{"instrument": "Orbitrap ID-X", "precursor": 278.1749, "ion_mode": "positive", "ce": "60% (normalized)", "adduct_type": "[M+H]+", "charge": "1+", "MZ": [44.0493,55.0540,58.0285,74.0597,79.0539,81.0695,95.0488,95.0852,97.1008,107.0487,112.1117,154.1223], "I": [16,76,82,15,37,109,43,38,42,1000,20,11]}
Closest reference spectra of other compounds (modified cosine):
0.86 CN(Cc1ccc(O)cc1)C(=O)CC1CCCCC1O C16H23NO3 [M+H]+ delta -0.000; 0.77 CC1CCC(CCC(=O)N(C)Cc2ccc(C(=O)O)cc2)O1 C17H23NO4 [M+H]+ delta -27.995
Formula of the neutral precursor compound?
C16H23NO3
Annotate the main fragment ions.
107.0487 C7H7O+; 95.0488 C6H7O+; 81.0695 C6H9+; 58.0285 C2H4NO+; 55.0540 C4H7+
Are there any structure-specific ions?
107.0487 = hydroxybenzyl
Proposed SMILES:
CN(Cc1ccc(O)cc1)C(=O)CC1(O)CCCCC1
